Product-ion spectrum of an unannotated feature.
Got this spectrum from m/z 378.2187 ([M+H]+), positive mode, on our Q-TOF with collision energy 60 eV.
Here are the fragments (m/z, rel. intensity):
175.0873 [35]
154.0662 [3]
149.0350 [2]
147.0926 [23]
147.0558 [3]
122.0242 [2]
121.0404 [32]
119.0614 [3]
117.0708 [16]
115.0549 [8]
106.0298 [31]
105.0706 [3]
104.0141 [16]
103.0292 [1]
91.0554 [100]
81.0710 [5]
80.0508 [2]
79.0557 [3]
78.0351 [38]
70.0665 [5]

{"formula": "C23H27N3O2", "smiles": "O=C(NC1CCC(c2ccccc2)CC1)c1cccc(C(=O)N2CCCC2)n1"}
